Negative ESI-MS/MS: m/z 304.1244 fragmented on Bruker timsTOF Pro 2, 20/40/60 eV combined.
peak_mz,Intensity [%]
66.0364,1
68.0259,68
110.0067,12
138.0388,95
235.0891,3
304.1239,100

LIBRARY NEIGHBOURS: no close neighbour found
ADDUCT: [M-H]-
FORMULA: C14H19N5OS
FRAGMENTS: 138.0388 C7H8NS-, 110.0067 C5H4NS-, 68.0259 C2H2N3-
NAME: N-[1-(4,5,6,7-tetrahydro-1,3-benzothiazol-2-yl)ethyl]-3-(1H-1,2,4-triazol-1-yl)propanamide
SMILES: CC(NC(=O)CCn1cncn1)c1nc2c(s1)CCCC2
